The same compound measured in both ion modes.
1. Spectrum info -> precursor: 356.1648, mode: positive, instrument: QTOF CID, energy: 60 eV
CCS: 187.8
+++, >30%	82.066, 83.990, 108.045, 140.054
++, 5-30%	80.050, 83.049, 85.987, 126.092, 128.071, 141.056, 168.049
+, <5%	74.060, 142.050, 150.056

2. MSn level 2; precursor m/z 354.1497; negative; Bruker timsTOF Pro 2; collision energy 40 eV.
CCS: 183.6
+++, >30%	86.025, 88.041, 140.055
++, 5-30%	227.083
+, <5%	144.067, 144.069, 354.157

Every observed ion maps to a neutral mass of 355.1575 from 356.1648 as [M+H]+; 355.1570 from 354.1497 as [M-H]-.
1. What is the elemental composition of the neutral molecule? C16H25N3O4S
2. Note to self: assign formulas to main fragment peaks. from the [M+H]+ precursor, 140.054 C7H10NS+; 126.092 C7H12NO+; 108.045 C6H6NO+; 83.990 C3H2NS+; 82.066 C5H8N+
3. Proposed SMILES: CN(CC(=O)O)CC1CN(C(=O)c2cnc(C(C)(C)C)s2)CCO1
